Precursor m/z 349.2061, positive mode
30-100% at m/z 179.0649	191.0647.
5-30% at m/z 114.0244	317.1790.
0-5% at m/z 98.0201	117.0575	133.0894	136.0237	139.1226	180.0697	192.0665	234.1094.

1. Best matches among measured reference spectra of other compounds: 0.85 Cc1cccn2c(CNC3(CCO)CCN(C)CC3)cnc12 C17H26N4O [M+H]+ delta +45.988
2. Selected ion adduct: [M+H]+
3. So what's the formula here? C18H28N4OS
4. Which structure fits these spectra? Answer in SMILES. COCCN1CCC(NCc2c(C)nc3scc(C4CC4)n23)CC1
5. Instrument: Bruker timsTOF Pro 2
6. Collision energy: 40 eV
7. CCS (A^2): 190.1
